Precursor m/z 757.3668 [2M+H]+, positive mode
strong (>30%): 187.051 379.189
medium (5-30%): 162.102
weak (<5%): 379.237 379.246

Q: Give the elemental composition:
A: C20H22N6O2
Q: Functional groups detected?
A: amide; benzene ring; piperidine; imidazole
Q: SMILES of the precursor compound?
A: CN(C(=O)c1ccc(-n2cc[nH]c2=O)cc1)C1CCCN(c2cccnn2)C1
Q: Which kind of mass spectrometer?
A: Bruker timsTOF Pro 2
Q: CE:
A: 20/40/60 eV combined
Q: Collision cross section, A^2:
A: 269.2
